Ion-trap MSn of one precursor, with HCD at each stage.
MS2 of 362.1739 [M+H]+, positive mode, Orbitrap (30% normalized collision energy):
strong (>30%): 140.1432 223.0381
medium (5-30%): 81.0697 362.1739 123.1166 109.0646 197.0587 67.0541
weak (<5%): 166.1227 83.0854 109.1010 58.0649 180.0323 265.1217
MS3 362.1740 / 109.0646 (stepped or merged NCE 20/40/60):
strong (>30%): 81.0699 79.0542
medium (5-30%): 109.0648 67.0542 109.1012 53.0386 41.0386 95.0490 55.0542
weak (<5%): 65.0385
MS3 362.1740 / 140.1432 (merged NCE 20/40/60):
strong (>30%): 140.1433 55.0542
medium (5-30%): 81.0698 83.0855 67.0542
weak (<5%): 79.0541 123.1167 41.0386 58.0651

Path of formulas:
C18H25ClN5O+, minus C11H16ClN5 gives C7H9O+
C18H25ClN5O+, minus C9H7ClN4O gives C9H18N+
1. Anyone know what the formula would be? C18H24ClN5O
2. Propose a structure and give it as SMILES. c1nc2c(Cl)cnn2cc1CCNC(=O)N1CC(C2CCCCC2)C1
